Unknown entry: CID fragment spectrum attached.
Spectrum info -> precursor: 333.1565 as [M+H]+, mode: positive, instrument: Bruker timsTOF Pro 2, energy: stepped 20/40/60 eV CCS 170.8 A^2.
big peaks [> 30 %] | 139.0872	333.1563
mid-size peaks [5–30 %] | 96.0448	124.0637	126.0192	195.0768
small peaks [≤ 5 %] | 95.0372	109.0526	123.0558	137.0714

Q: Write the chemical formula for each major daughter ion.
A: 195.0768 C9H11N2O3+; 139.0872 C7H11N2O+; 126.0192 C5H4NO3+; 124.0637 C6H8N2O+; 96.0448 C5H6NO+
Q: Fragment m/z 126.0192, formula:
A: C5H4NO3+
Q: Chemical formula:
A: C16H20N4O4
Q: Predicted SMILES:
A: COc1cc(C(=O)N2CCC(Oc3cccnc3N(C)C)C2)on1
